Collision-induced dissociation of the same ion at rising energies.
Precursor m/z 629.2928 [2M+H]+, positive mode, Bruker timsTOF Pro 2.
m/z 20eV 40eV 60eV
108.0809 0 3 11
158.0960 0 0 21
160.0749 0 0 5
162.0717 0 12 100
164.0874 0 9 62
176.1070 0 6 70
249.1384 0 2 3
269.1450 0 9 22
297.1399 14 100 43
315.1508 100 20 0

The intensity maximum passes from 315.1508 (C18H20FN2O2+) at low energy to 162.0717 (C10H9FN+) at high energy.
FRAGMENTS: 315.1508 C18H20FN2O2+, 297.1399 C18H18FN2O+, 269.1450 C17H18FN2+, 176.1070 C11H14NO+, 164.0874 C10H11FN+, 162.0717 C10H9FN+, 158.0960 C11H12N+, 108.0809 C7H10N+
FORMULA: C18H19FN2O2
SMILES: O=C1C(Nc2cccc(CO)c2)CCCN1c1ccccc1F
